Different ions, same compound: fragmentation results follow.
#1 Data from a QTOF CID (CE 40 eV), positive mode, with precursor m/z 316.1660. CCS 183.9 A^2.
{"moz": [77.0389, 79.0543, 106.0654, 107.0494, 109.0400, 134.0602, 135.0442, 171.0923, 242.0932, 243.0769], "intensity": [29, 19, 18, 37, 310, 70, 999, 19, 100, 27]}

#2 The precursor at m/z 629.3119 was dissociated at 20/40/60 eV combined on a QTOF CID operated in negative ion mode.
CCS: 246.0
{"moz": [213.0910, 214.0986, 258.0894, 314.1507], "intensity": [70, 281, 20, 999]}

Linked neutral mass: 315.1587 from 316.1660 as [M+H]+, 315.1596 from 629.3119 as [2M-H]-
Q: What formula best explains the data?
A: C17H21N3O3
Q: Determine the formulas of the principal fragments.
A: from the [2M-H]- precursor, 314.1507 C17H20N3O3-; 214.0986 C12H12N3O-
Q: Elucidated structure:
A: Cc1cc(C(=O)NCc2cccc(C(=O)O)c2)nn1C(C)(C)C
Q: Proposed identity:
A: 3-{[(1-tert-butyl-5-methyl-1H-pyrazol-3-yl)formamido]methyl}benzoic acid
